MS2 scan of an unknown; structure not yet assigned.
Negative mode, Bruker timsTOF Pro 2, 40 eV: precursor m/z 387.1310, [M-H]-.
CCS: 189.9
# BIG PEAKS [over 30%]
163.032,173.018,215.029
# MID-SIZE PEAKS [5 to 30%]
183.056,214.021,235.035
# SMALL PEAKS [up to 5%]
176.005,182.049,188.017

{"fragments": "235.035 C11H8FN2OS-; 215.029 C11H7N2OS-; 214.021 C11H6N2OS-; 176.005 C8H4N2OS-; 173.018 C9H5N2S-", "formula": "C19H21FN4O2S", "smiles": "O=C(Cc1csc(NC(=O)c2ccccc2F)n1)NCCN1CC=CCC1"}
